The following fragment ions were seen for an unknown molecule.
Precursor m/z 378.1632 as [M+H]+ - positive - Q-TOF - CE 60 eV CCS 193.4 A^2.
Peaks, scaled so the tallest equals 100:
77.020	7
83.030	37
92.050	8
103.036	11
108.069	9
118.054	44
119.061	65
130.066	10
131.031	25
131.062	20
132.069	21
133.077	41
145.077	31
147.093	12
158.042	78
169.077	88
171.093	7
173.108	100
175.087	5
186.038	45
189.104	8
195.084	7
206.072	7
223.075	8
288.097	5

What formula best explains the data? C19H21F2N3O3. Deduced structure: O=C(Nc1ccccc1N1CCC(O)CC1)c1ccnc(OCC(F)F)c1.
